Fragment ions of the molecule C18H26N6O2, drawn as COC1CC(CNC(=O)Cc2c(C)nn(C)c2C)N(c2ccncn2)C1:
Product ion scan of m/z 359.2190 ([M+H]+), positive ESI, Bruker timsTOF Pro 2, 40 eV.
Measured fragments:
mz:123.092, intensity:1.000; mz:192.114, intensity:0.545; mz:160.088, intensity:0.285; mz:209.141, intensity:0.109; mz:359.221, intensity:0.076; mz:151.087, intensity:0.071; mz:152.083, intensity:0.068; mz:120.056, intensity:0.048
CCS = 187.7
